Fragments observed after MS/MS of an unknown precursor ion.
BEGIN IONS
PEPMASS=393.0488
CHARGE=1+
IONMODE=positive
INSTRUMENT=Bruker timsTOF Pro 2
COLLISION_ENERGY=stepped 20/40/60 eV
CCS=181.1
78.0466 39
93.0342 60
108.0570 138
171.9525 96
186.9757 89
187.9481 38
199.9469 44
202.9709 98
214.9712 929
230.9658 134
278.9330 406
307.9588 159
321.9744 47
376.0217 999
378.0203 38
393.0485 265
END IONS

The [M+H]+ assignment implies a neutral mass of 393.0488 - 1.0073 = 392.0415 Da.
Allowing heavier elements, C14H21BrN2O4S fits at +2.5 ppm (RDBE 5).
The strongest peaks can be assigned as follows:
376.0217 C14H19BrNO4S+, loss of ammonia (H3N)
321.9744 C10H13BrNO4S+, loss of C4H9N
307.9588 C9H11BrNO4S+, loss of C5H11N
278.9330 C8H8BrO4S+, loss of C6H14N2
214.9712 C8H8BrO2+, loss of C6H14N2O2S
202.9709 C7H8BrO2+, loss of C7H14N2O2S
186.9757 C7H8BrO+, loss of C7H14N2O3S
171.9525 C6H5BrO+, loss of C8H17N2O3S
108.0570 C7H8O+, loss of C7H14BrN2O3S
The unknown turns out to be 1-(2-bromo-4,5-dimethoxybenzenesulfonyl)-2-methylpiperidin-4-amine; its formula is C14H21BrN2O4S and its SMILES is c1(OC)cc(Br)c(S(=O)(=O)N2CCC(N)CC2C)cc1OC.
